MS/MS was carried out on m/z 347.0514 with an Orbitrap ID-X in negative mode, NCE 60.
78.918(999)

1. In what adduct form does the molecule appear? [M-H]-
2. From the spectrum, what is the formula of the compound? C15H17BrN4O
3. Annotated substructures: amide, pyridine, pyrazole, aryl bromide
4. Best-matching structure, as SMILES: Cn1cc(CCNC(=O)c2cc(Br)cnc2C2CC2)cn1
